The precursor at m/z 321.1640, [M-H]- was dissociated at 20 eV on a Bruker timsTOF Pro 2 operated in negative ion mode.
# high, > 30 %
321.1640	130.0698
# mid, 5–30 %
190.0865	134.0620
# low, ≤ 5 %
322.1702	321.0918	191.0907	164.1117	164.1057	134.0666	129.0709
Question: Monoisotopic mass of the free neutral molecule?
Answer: 322.1715
Question: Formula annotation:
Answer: C17H26N2O2S
Question: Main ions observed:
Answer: 190.0865 C11H12NO2-; 134.0620 C8H8NO-; 130.0698 C6H12NS-
Question: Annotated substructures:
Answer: alcohol, urea, thioether, benzene ring
Question: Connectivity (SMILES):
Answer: CC1(CNC(=O)NC(CCCO)c2ccccc2)CCCS1
